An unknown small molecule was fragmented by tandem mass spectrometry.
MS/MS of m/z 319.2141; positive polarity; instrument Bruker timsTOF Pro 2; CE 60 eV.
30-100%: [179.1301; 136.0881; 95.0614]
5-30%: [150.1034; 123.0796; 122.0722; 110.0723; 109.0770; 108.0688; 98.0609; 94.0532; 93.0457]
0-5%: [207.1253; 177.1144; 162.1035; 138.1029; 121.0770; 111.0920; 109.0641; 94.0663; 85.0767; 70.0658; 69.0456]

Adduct [M+H]+ -> M = 319.2141 - 1.0073 = 318.2068 Da
Exam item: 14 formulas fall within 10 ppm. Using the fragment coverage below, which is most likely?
C14H27FN4O3 +0.3 ppm, 36%
C10H26N10S +1.8 ppm, 94%
C17H26N4O2 +3.9 ppm, 100%
C12H24F2N8 -7.5 ppm, 94%
C10H23FN10O +8.8 ppm, 97%
Final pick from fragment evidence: C17H26N4O2, at +3.9 ppm, RDBE 7.
Fragments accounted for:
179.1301 C9H15N4+, loss of C8H12O2
136.0881 C7H10N3+, loss of C10H17NO2
110.0723 C5H8N3+, loss of C12H19NO2
109.0770 C6H9N2+, loss of C11H18N2O2
95.0614 C5H7N2+, loss of C12H20N2O2
Bond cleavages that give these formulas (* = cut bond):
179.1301 *N1CCN(c2ccnc(C)n2)CC1
110.0723 *N(*)c1ccnc(C)n1
95.0614 *c1ccnc(C)n1
Hence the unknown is C1CCCC(C(O)C(=O)N2CCN(c3ccnc(C)n3)CC2)C1, corresponding to C17H26N4O2.
